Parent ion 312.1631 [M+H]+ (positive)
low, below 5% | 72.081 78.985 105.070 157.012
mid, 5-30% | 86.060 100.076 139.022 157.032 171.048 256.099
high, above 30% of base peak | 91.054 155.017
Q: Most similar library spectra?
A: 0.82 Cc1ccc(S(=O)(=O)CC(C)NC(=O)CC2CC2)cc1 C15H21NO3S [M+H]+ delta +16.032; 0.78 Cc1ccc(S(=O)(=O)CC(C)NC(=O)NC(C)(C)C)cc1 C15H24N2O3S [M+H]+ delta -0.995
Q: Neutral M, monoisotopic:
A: 311.1555
Q: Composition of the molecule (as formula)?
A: C16H25NO3S
Q: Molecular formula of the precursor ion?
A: C16H26NO3S+
Q: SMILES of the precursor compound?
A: Cc1ccc(S(=O)(=O)CC(C)NC2COC(C)(C)C2)cc1
Q: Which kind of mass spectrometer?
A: Bruker timsTOF Pro 2
Q: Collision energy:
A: 40 eV
Q: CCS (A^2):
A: 173.9
